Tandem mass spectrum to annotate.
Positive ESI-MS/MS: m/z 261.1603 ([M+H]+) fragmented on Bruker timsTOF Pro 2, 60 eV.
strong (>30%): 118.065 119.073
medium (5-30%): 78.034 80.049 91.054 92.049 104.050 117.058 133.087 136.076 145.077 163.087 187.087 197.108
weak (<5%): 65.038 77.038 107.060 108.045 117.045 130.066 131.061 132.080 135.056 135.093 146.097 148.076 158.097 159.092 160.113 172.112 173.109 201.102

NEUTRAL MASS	260.1525
FRAGMENTS	163.087 C9H11N2O+, 119.073 C8H9N+, 118.065 C8H8N+, 117.058 C8H7N+, 104.050 C7H6N+, 92.049 C6H6N+, 80.049 C5H6N+, 78.034 C5H4N+
FORMULA	C15H20N2O2
RDBE	7
SMILES	CCC1(CNC(=O)c2ccnc(C3CC3)c2)COC1
NAME	2-cyclopropyl-N-[(3-ethyloxetan-3-yl)methyl]pyridine-4-carboxamide
